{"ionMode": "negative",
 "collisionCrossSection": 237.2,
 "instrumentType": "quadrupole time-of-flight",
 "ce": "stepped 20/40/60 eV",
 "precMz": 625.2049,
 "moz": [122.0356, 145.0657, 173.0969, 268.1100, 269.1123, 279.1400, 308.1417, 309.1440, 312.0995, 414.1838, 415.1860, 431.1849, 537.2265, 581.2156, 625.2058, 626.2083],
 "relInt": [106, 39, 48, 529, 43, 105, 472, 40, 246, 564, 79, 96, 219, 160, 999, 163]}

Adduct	[2M-H]-
Neutral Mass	313.1063
Precursor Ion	C32H29N6O8-
Fragments	312.0995 C16H14N3O4-; 268.1100 C15H14N3O2-; 145.0657 C10H9O-; 122.0356 C5H4N3O-
Formula	C16H15N3O4
Rdbe	11
Groups	carboxylic acid, amide, phenol, benzene ring, pyrrolidine
Smiles	O=C(O)c1cnc(C(=O)N2CCCC2c2ccc(O)cc2)cn1
Name	5-[2-(4-hydroxyphenyl)pyrrolidine-1-carbonyl]pyrazine-2-carboxylic acid
